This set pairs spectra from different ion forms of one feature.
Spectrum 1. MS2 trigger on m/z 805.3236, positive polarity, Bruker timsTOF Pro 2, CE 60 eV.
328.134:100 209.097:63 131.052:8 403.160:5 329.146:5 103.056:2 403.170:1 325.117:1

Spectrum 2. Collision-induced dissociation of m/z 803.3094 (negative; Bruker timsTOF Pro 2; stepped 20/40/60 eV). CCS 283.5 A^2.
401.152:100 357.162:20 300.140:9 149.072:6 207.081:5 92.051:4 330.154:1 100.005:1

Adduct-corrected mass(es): 402.1582 from 805.3236 as [2M+H]+; 402.1583 from 803.3094 as [2M-H]-.
Q: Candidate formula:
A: C24H22N2O4
Q: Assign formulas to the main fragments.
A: from the [2M-H]- precursor, 401.152 C24H21N2O4-, 357.162 C23H21N2O2-, 300.140 C21H18NO-, 207.081 C15H11O-, 149.072 C8H9N2O-
Q: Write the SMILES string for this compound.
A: O=C(O)CNC(=O)c1ccc(NC(=O)c2ccccc2CCc2ccccc2)cc1
